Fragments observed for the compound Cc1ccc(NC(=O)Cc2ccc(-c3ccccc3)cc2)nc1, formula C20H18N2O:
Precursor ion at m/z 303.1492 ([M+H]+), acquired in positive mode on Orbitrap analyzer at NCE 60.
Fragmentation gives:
- Intense: 109.0757 167.0855
- Moderate: 110.0597
- Faint: 92.0491 152.0619 65.0383
